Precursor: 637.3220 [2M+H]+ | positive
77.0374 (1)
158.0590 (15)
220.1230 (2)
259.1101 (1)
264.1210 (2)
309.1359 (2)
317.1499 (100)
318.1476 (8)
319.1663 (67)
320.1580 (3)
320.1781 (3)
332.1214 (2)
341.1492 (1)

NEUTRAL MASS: 318.1580
FORMULA: C17H22N2O4
FRAGMENTS: 319.1663 C17H23N2O4+; 317.1499 C17H21N2O4+; 158.0590 C10H8NO+
SMILES: CC(C)Oc1cccnc1C(=O)N1CCC2(CC1)CC2C(=O)O
INSTRUMENT: Bruker timsTOF Pro 2
COLLISION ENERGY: 20 eV
CCS: 243.1
